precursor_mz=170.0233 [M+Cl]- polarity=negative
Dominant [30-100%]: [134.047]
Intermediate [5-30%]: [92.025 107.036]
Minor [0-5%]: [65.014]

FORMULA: C5H5N5
CLASS: Purines and purine derivatives
NP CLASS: Alkaloids > Pseudoalkaloids
GROUPS: imidazole, pyrimidine
NAME: adenine
SMILES: Nc1ncnc2nc[nH]c12
INSTRUMENT: Orbitrap ID-X, MSn scans merged into one pseudo-MS2
COLLISION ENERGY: NCE 15/20/40/60 merged
